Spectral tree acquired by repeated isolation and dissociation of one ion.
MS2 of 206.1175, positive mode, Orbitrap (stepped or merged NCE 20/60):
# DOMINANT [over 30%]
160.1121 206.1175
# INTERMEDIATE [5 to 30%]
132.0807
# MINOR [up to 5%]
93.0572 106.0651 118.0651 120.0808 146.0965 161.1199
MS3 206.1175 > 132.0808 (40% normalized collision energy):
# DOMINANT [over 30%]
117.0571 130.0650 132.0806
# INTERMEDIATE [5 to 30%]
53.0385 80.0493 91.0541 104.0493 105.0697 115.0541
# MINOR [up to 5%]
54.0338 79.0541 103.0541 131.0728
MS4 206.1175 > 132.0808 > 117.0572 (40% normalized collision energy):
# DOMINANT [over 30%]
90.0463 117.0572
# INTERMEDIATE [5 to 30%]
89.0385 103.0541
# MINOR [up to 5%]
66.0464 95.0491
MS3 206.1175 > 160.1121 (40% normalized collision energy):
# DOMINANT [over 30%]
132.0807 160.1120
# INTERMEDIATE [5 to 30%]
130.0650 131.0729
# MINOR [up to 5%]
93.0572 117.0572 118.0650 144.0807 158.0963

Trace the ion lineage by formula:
C12H16NO2+ -(C3H6O2)-> C9H10N+ -(CH3)-> C8H7N+
C12H16NO2+ -(CH2O2)-> C11H14N+
Q: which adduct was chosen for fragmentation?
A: [M+H]+
Q: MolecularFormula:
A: C12H15NO2
Q: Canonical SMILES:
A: O=C(O)C1(c2cccnc2)CCCCC1
